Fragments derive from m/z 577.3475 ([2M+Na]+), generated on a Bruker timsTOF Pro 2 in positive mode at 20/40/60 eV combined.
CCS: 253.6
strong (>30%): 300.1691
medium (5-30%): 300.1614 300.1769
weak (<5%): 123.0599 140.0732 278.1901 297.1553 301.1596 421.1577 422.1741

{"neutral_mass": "277.1790", "fragments": "300.1691 C15H23N3NaO2+", "formula": "C15H23N3O2", "rdbe": "6", "smiles": "Cc1cc(C(=O)NCC2CCOC2C(C)C)nc(C)n1", "name": "2,6-dimethyl-N-{[(2R,3R)-2-(propan-2-yl)oxolan-3-yl]methyl}pyrimidine-4-carboxamide"}
